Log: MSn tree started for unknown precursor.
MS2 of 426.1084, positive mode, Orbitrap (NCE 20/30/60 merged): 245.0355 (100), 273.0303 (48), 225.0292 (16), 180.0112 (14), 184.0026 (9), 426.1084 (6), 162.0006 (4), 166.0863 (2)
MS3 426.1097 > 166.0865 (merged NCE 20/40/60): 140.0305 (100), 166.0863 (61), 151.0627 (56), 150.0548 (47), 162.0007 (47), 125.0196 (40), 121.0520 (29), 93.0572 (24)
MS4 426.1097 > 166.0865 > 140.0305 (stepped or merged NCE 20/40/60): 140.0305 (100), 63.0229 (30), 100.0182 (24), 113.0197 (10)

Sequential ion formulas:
C19H19F3N3O3S+ -(C10H7F3N2OS)-> C9H12NO2+
1. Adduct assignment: [M+H]+
2. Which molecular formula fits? C19H18F3N3O3S
3. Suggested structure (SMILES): COc1ccc(OC)c(NC(=O)CN(C)c2nc3c(C(F)(F)F)cccc3s2)c1
